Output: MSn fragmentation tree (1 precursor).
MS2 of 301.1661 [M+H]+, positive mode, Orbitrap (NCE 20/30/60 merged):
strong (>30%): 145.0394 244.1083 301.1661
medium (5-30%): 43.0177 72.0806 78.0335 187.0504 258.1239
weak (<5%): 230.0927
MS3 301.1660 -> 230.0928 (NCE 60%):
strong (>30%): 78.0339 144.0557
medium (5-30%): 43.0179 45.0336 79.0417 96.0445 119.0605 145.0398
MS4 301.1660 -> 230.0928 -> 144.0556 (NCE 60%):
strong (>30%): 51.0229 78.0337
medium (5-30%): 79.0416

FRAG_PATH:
C16H21N4O2+ -(C4H9N)-> C12H12N3O2+ -(C4H6O2)-> C8H6N3+
Candidate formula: C16H20N4O2. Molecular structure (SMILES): c1(-c2cccnc2)noc(C)c1C(=O)N1CCCN(C)CC1.
